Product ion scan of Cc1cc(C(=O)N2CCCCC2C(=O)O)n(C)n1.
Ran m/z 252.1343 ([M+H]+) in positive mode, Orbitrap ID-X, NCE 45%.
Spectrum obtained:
strong (>30%): 123.055 [C6H7N2O+]
medium (5-30%): 56.049 [C3H6N+] 69.069 [C5H9+] 84.080 [C5H10N+] 97.076 [C5H9N2+] 128.070 [C6H10NO2+] 141.065 252.134 [C12H18N3O3+]
weak (<5%): 112.075 [C6H10NO+] 125.071 [C6H9N2O+] 208.144 [C11H18N3O+]
